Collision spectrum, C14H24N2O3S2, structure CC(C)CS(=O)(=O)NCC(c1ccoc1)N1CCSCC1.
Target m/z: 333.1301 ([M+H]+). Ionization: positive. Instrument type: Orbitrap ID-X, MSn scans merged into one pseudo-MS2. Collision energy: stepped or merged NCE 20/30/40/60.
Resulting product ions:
44.0494	10	C2H6N+
53.0385	34	C4H5+
57.0697	23	C4H9+
67.0415	9	C4H5N+
80.0493	100	C5H6N+
82.0650	20	C5H8N+
104.0526	20	C4H10NS+
108.0441	10	C6H6NO+
109.0520	66	C6H7NO+
110.0598	34	C6H8NO+
230.0845	64	C10H16NO3S+
333.1302	32	C14H25N2O3S2+
